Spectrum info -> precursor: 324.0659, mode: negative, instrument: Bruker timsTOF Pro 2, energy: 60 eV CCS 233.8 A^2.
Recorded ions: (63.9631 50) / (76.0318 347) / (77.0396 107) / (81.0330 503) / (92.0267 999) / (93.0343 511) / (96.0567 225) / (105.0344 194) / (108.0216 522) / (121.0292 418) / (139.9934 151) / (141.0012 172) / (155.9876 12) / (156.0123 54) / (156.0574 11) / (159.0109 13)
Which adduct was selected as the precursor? [M-H]-. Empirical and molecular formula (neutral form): C13H15N3O5S. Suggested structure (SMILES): CCOc1ccc(S(=O)(=O)Nc2ccn(C)n2)cc1C(=O)O.
